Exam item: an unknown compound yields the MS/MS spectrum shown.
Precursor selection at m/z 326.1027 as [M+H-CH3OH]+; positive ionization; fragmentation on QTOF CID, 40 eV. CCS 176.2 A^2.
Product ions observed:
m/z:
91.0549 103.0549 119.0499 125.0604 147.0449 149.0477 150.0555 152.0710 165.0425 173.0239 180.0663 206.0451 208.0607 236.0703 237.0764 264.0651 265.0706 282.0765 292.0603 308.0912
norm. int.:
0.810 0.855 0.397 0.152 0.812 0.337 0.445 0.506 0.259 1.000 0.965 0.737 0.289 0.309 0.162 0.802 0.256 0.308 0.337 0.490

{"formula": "C19H19NO6", "smiles": "COC(=O)c1cc(OC)c(OC)cc1NC(=O)C1Cc2ccccc2O1"}
